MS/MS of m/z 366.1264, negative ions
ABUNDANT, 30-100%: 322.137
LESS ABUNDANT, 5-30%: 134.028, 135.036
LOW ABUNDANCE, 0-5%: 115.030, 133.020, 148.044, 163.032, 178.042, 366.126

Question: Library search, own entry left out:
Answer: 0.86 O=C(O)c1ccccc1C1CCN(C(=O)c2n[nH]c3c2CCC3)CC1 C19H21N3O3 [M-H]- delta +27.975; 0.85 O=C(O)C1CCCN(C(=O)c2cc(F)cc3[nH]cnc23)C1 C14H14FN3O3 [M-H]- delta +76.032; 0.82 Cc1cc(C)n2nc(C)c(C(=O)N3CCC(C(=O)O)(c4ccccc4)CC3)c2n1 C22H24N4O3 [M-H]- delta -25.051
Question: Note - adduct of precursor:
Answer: [M-H]-
Question: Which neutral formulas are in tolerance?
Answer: C20H18FN3O3 (+1.2 ppm), C9H21ClF3N7O3 (-2.7 ppm), C10H22ClN9O2S (+8.5 ppm); 93 CHNOPSFCl formulas within 10 ppm
Question: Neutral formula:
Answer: C20H18FN3O3
Question: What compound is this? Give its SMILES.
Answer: O=C(c1cc(F)cc2[nH]cnc12)N1CCC(C(=O)O)(c2ccccc2)CC1
Question: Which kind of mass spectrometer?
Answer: Bruker timsTOF Pro 2
Question: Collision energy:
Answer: 20/40/60 eV combined
Question: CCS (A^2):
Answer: 191.8
